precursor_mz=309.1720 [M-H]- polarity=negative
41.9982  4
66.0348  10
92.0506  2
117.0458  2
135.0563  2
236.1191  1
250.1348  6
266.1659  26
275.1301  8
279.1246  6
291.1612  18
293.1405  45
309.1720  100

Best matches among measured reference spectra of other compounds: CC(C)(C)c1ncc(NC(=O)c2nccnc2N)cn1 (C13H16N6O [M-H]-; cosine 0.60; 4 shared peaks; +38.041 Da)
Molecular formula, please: C18H22N4O
What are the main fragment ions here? 293.1405 C17H17N4O-, 291.1612 C18H19N4-, 279.1246 C16H15N4O-, 275.1301 C17H15N4-, 266.1659 C17H20N3-, 250.1348 C16H16N3-, 41.9982 CNO-
Tentative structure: CC(C)(C)c1cc(Nc2ccc(C(N)=O)cc2)nc(C2CC2)n1
Instrument: Orbitrap ID-X, MSn scans merged into one pseudo-MS2
Energy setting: NCE 20/40/60 merged
